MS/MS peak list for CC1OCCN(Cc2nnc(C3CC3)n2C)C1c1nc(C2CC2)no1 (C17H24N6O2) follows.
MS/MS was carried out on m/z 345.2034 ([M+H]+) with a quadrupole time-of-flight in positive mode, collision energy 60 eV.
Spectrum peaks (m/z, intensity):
s, over 30%: 112.0760 [C6H10NO+]. m, 5 to 30%: 68.0499 [C4H6N+]; 82.0653 [C5H8N+]; 84.0446 [C4H6NO+]; 95.0607 [C5H7N2+]; 136.0872 [C7H10N3+]. w, up to 5%: 124.0876 [C6H10N3+]; 135.0787; 138.1031 [C7H12N3+].
CCS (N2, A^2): 179.1
